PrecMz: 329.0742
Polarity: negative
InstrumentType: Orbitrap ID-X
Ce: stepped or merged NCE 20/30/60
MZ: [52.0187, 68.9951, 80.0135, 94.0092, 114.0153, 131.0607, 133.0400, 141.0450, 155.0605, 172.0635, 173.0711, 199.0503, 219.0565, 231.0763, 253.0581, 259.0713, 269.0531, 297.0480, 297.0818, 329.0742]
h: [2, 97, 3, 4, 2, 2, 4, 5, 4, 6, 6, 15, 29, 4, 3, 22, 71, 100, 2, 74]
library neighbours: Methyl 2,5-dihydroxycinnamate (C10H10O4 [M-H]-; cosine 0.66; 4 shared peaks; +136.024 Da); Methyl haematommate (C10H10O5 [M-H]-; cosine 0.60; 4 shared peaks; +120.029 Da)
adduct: [M-H]-
candidate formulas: C15H14F4N2S (+0.3 ppm), C13H16F5O2P (+2.0 ppm), C19H16ClFO2 (-2.5 ppm), C14H13F3N2O4 (-3.8 ppm); 43 CHNOPSFCl formulas within 5 ppm
formula: C14H13F3N2O4
neutral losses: CH4O (methanol) to 297.0480
class: Azoles / Pyrazoles
smiles: COC(=O)C(O)(c1c(C)[nH]n(-c2ccccc2)c1=O)C(F)(F)F
